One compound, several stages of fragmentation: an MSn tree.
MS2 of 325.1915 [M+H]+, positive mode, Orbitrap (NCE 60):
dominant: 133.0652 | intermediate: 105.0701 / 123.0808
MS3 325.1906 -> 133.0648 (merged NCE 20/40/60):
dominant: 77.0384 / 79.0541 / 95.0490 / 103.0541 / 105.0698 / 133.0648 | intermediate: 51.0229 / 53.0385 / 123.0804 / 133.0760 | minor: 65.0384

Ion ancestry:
C20H25N2O2+ -(C11H16N2O)-> C9H9O+
1. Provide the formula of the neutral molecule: C20H24N2O2
2. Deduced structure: Cc1ccc(C)c(C(=O)N2CCCC(COc3ccncc3)C2)c1
